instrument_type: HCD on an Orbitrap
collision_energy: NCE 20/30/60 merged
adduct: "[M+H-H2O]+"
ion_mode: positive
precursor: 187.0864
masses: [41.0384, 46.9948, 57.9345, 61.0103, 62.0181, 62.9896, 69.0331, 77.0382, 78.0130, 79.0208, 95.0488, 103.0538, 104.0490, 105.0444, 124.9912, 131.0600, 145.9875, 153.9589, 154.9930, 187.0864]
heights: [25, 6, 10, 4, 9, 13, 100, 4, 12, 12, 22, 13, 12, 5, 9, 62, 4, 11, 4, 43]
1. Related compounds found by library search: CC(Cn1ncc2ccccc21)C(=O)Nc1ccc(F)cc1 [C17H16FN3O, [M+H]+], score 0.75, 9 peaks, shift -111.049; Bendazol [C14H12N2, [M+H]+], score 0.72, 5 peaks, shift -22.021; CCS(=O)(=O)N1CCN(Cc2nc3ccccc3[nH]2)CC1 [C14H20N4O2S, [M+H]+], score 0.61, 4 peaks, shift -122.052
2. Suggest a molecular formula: C11H12N2O2
3. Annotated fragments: 131.0600 C8H7N2+, 69.0331 C4H5O+, 41.0384 C3H5+
4. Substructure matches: carboxylic acid, benzene ring, pyrazole
5. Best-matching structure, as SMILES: CC(Cn1ncc2ccccc21)C(=O)O
